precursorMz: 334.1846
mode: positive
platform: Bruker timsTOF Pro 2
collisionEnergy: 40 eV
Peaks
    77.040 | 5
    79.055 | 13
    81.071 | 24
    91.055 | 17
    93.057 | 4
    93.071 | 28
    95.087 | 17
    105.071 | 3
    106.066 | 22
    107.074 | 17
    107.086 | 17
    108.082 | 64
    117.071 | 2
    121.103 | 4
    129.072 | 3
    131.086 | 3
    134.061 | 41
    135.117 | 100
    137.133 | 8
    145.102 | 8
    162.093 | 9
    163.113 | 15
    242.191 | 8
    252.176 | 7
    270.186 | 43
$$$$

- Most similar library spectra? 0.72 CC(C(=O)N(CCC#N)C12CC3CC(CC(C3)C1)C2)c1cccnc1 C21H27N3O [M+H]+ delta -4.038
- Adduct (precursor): [M+H]+
- Give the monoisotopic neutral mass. 333.1763
- Formulas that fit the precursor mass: C19H27NO2S (+3.2 ppm), C14H28ClN5S (+5.8 ppm), C8H25ClFN9O2 (-9.2 ppm); 26 CHNOPSFCl formulas within 10 ppm
- Formula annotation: C19H27NO2S
- Annotate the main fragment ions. 270.186 C18H24NO+, 135.117 C10H15+, 108.082 C7H10N+
- Which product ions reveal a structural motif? 91.055 = benzyl/tropylium
- Give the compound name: N-[3-(methanesulfinylmethyl)phenyl]-decahydronaphthalene-2-carboxamide
- Proposed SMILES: C[S+]([O-])Cc1cccc(NC(=O)C2CCC3CCCCC3C2)c1
